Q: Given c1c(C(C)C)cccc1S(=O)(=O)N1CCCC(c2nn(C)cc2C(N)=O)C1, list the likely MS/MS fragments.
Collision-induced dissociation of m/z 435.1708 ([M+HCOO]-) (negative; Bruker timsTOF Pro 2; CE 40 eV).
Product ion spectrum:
198.0582 <100.0> [C9H12NO2S-]
390.1747 <9.2> [C19H26N4O3S-]
389.1682 <5.2> [C19H25N4O3S-]
183.0508 <4.5>
CCS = 210.9
